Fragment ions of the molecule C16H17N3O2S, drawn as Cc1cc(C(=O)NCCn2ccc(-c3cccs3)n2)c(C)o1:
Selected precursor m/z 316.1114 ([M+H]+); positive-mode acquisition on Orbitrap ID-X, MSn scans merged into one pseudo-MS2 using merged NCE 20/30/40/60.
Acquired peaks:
> 30 %: [123.0440 [C7H7O2+]	166.0863 [C9H12NO2+]]
5–30 %: [43.0179 [C2H3O+]	53.0385 [C4H5+]	81.0334 [C5H5O+]	316.1113 [C16H18N3O2S+]]
≤ 5 %: [95.0490 [C6H7O+]]
